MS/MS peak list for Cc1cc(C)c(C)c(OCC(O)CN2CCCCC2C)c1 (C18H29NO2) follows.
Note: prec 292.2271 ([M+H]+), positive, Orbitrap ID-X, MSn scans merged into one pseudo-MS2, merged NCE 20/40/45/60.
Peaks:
[292.2272,100];[112.1119,48];[156.1381,36];[55.0541,23];[138.1275,22];[98.0962,17];[44.0494,13];[175.1117,10];[119.0853,4];[83.0853,4];[70.0649,3];[149.0959,3];[140.1430,3];[91.0539,3];[84.0805,3];[42.0338,2]
